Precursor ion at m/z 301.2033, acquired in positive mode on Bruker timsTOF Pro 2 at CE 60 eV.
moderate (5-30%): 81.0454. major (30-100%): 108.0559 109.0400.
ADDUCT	[M+H]+
CANDIDATE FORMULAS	C14H25FN4O2 (-0.4 ppm), C15H29N2O2P (-2.1 ppm), C17H24N4O (+3.4 ppm), C12H24F4N4 (+7.7 ppm); 11 CHNOPSFCl formulas within 10 ppm
FORMULA	C17H24N4O
FRAGMENTS	109.0400 C5H5N2O+, 81.0454 C4H5N2+
RDBE	8
SMILES	CCC(CC)n1nc(C(=O)N(CC)c2ccncc2)cc1C
